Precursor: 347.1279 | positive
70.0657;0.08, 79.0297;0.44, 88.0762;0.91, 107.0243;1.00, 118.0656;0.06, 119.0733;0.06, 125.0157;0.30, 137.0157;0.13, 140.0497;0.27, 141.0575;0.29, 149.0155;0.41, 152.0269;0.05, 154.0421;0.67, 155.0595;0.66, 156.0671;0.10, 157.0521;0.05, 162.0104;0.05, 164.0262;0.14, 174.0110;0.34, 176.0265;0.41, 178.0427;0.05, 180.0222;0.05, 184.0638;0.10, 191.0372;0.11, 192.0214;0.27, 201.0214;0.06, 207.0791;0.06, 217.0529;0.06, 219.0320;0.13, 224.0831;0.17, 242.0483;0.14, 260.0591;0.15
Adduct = [M+H]+
Formula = C17H19ClN4O2
Fragments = 154.0421 C8H9ClN+; 149.0155 C9H6Cl+; 107.0243 C5H3N2O+; 88.0762 C4H10NO+; 79.0297 C4H3N2+
Groups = tertiary amine; nitrile; benzene ring; morpholine; aryl chloride
Name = 5-{[2-(2-chlorophenyl)-2-(morpholin-4-yl)ethyl]amino}-2-methyl-1,3-oxazole-4-carbonitrile
Smiles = Cc1nc(C#N)c(NCC(c2ccccc2Cl)N2CCOCC2)o1
Instrument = Bruker timsTOF Pro 2
Collision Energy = 40 eV
